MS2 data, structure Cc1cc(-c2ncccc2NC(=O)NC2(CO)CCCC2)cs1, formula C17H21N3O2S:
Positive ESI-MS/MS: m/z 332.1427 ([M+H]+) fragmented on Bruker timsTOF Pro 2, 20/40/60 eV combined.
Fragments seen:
strong (>30%): 217.0438 [C11H9N2OS+] 191.0644 [C10H11N2S+]
medium (5-30%): 332.1436 [C17H22N3O2S+] 199.0329 [C11H7N2S+] 157.0763
weak (<5%): 234.0700 [C11H12N3OS+] 93.0454 [C5H5N2+] 158.0840 146.0842 184.0639 [C11H8N2O+] 173.0286 [C10H7NS+] 156.0685 159.0920
Ion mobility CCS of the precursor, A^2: 180.7
